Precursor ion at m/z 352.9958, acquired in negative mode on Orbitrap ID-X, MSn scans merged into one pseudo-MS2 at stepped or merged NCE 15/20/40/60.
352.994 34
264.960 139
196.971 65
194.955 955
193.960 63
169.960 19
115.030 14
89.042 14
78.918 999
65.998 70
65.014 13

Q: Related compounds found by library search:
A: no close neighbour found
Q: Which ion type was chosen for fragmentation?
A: [M-H]-
Q: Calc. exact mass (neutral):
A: 354.0038
Q: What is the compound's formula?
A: C14H15BrN2O2S
Q: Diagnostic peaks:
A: 78.918 = bromide
Q: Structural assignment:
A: CC(C)CSc1nc(O)cc(=O)n1-c1ccc(Br)cc1
